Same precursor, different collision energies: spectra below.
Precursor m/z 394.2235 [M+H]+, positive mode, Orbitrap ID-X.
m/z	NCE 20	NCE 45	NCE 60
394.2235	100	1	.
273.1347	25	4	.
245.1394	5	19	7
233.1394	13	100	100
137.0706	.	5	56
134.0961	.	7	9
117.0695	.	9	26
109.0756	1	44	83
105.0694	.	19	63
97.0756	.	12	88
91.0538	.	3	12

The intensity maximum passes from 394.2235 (C22H28N5O2+) at low energy to 233.1394 (C12H17N4O+) at high energy.
fragments: 273.1347 C14H17N4O2+; 245.1394 C13H17N4O+; 233.1394 C12H17N4O+; 137.0706 C7H9N2O+; 109.0756 C6H9N2+; 105.0694 C8H9+; 97.0756 C5H9N2+; 91.0538 C7H7+
formula: C22H27N5O2
smiles: c1ccccc1CCNC(=O)Cn1c(-n2nc(C)cc2C)nc(CCC)cc1=O
